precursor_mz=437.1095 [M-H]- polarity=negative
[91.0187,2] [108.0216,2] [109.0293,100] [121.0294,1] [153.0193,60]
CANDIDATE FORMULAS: C16H19ClN8O5 (+0.2 ppm), C15H24F5N2O3PS (+0.5 ppm), C20H22O11 (+1.3 ppm), C16H20FN8O2PS (+3.7 ppm); 148 CHNOPSFCl formulas within 5 ppm
FORMULA: C20H22O11
FRAGMENTS: 153.0193 C7H5O4-; 109.0293 C6H5O2-
SMILES: O=C(OCc1ccc(OC2OC(CO)C(O)C(O)C2O)c(O)c1)c1ccc(O)c(O)c1
NAME: Oreganol
INSTRUMENT: Orbitrap ID-X
COLLISION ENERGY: NCE 60
